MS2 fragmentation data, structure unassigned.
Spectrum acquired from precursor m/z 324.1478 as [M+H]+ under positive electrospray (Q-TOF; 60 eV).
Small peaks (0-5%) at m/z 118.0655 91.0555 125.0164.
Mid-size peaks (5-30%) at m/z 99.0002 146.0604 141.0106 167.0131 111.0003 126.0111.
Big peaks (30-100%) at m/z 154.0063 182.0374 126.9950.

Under [M+H]+, neutral M equals 324.1478 - 1.0073 = 323.1405 Da.
Elemental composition C16H22ClN3O2 (+1.5 ppm, RDBE 7), picked from 36 formulas within 10 ppm.
Explained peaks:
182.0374 C9H9ClNO+, loss of C7H14N2O
154.0063 C7H5ClNO+, loss of C9H18N2O
146.0604 C9H8NO+, loss of C7H15ClN2O
141.0106 C7H6ClO+, loss of C9H17N3O
126.9950 C6H4ClO+, loss of C10H19N3O
126.0111 C6H5ClN+, loss of C10H18N2O2
118.0655 C8H8N+, loss of C8H15ClN2O2
111.0003 C6H4Cl+, loss of C10H19N3O2
99.0002 C5H4Cl+, loss of C11H19N3O2
Substructures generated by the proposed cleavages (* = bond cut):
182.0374 *CN1CCOc2ccc(Cl)cc21
146.0604 *CN1CCOc2ccc(*)cc21
141.0106 *COc1ccc(Cl)cc1*
126.9950 *Oc1ccc(Cl)cc1*
Identified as CC1CC(N)CCN1C(=O)CN1CCOc2ccc(Cl)cc21 (molecular formula C16H22ClN3O2).
